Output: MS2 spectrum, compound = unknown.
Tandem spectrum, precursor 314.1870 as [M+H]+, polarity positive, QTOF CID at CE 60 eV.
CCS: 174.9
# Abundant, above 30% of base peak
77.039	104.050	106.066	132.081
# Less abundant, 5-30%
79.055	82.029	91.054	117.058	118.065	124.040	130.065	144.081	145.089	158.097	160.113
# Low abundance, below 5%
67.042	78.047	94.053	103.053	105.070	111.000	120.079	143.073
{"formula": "C18H23N3O2", "smiles": "Cc1nc(C(=O)N(C)C2CCN(c3ccccc3)CC2)c(C)o1"}
